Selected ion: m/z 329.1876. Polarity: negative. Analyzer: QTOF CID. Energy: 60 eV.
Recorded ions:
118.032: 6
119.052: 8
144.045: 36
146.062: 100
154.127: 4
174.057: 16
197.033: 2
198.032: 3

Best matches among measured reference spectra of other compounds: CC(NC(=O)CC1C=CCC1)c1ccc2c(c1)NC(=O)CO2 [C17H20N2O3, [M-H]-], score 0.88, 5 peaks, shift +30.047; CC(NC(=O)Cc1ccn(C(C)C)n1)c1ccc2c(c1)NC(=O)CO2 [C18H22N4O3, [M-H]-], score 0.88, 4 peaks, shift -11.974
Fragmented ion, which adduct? [M-H]-
Which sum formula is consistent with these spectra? C19H26N2O3
Which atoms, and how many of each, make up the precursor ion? C19H25N2O3-
Identify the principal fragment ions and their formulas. 174.057 C10H8NO2-; 146.062 C9H8NO-; 144.045 C9H6NO-; 119.052 C8H7O-; 118.032 C7H4NO-
Structure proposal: c12ccc(C(C)NC(=O)C(C)(C)C3CCCC3)cc1NC(=O)CO2
